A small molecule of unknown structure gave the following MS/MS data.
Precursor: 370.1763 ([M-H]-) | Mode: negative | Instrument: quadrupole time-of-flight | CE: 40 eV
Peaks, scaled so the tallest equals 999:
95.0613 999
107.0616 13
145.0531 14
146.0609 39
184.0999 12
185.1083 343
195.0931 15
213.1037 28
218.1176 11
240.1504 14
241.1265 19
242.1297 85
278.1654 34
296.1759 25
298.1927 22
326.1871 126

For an [M-H]- ion, the uncharged species has mass 370.1763 + 1.0073 = 371.1836 Da.
Mass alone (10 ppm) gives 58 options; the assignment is C20H25N3O4, error -2.5 ppm, RDBE 10.
Major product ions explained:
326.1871 C19H24N3O2-, loss of carbon dioxide (CO2)
278.1654 C18H20N3-, loss of C2H4O4
242.1297 C14H16N3O-, loss of C6H8O3
185.1083 C12H13N2-, loss of C8H11NO4
146.0609 C9H8NO-, loss of C11H16N2O3
95.0613 C5H7N2-, loss of C15H17NO4
Fragment-to-structure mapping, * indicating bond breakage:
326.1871 *CN(C(=O)c1cccc(Cn2nc(C)cc2C)c1)C1CCOCC1
242.1297 *CN(*)C(=O)c1cccc(Cn2nc(C)cc2C)c1
185.1083 *c1cccc(Cn2nc(C)cc2C)c1
95.0613 *n1nc(C)cc1C
Answer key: 2-(1-{3-[(3,5-dimethyl-1H-pyrazol-1-yl)methyl]phenyl}-N-(oxan-4-yl)formamido)acetic acid (C20H25N3O4); SMILES Cc1cc(C)n(Cc2cccc(C(=O)N(CC(=O)O)C3CCOCC3)c2)n1
Similar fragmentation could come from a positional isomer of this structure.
